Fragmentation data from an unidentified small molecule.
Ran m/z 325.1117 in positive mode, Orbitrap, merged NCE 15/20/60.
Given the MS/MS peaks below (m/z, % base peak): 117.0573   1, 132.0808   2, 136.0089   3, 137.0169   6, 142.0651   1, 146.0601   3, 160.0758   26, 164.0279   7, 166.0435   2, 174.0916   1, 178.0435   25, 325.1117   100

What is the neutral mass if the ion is [M+H]+? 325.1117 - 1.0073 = 324.1044 Da.
A 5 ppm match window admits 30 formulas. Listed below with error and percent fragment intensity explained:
C17H16N4OS -0.2 ppm, 100%
C14H14F2N4O3 +3.2 ppm, 89%
C14H17FN4O2S -3.7 ppm, 100%
C10H13FN10S +4.6 ppm, 61%
Parsimony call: C17H16N4OS (-0.2 ppm, RDBE 12) beats C14H17FN4O2S, which covers the fragments equally but needs more heteroatom kinds.
Working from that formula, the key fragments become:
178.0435 C8H8N3S+, loss of C9H9NO
164.0279 C7H6N3S+, loss of C10H11NO
160.0758 C10H10NO+, loss of C7H7N3S
137.0169 C6H5N2S+, loss of C11H12N2O
Best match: O=c1cccc2n1CC1CC2CN(c2nc3cnccc3s2)C1 [C17H16N4OS]
